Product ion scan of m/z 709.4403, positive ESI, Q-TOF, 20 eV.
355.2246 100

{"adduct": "[2M+H]+", "formula": "C19H26N6O", "fragments": "355.2246 C19H27N6O+"}
